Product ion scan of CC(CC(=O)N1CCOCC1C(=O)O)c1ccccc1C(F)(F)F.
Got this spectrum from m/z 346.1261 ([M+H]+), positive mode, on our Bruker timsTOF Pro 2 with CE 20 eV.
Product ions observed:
86.0615 13%, 132.0664 73%, 159.0424 6%, 167.0677 3%, 173.0581 23%, 187.0738 17%, 193.0670 4%, 215.0693 10%, 300.1213 2%, 326.1204 100%, 346.1266 9%
Collision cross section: 170.5
